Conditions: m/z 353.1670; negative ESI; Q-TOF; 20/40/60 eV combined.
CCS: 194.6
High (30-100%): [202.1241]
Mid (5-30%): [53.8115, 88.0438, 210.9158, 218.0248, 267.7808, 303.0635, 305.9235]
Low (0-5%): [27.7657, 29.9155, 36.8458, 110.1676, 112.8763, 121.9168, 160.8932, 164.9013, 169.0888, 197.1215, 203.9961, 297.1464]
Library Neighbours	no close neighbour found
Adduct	[M-H]-
Neutral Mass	354.1744
Candidate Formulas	C21H23FN2O2 (-0.2 ppm), C22H27O2P (-1.7 ppm), C16H29F2O4P (-8.1 ppm); 49 CHNOPSFCl formulas within 10 ppm
Formula	C21H23FN2O2
Smiles	CC(=O)N1CCC(C(=O)NCc2ccc(F)cc2)(c2ccccc2)CC1
